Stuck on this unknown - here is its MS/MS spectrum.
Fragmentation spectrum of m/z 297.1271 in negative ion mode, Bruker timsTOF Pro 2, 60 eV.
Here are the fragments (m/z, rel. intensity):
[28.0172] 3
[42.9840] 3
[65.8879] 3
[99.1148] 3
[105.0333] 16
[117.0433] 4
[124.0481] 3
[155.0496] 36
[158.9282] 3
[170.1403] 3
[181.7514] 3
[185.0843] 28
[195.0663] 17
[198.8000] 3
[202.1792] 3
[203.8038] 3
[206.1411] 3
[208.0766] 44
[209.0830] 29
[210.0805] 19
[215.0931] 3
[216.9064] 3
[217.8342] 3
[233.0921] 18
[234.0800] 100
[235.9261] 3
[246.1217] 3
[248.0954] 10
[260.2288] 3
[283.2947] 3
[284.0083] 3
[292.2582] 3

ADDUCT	[M-H]-
PRECURSOR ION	C15H14FN6-
FORMULA	C15H15FN6
RDBE	11
SMILES	Cc1cc(Nc2cnn(CCF)c2)nc(-c2ccccn2)n1
NAME	N-[1-(2-fluoroethyl)-1H-pyrazol-4-yl]-6-methyl-2-(pyridin-2-yl)pyrimidin-4-amine
